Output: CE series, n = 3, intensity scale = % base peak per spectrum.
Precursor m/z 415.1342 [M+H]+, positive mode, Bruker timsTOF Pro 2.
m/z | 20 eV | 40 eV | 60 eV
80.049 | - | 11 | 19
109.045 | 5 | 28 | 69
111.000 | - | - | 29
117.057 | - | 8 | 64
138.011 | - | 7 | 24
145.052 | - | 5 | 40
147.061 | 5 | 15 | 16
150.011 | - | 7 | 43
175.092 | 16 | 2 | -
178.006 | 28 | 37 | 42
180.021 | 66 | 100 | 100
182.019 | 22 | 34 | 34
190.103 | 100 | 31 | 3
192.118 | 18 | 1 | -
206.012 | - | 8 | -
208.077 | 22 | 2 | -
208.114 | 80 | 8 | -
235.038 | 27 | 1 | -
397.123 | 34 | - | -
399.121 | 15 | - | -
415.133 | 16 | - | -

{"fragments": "397.123 C21H19ClFN4O+; 235.038 C10H8ClN4O+; 208.114 C12H15FNO+; 208.077 C11H11FNO2+; 192.118 C12H15FN+; 190.103 C12H13FN+; 175.092 C12H12F+; 147.061 C10H8F+", "formula": "C21H20ClFN4O2", "smiles": "O=C(c1cn(-c2ccc(Cl)cc2)nn1)N1CCC(O)(Cc2cccc(F)c2)CC1"}
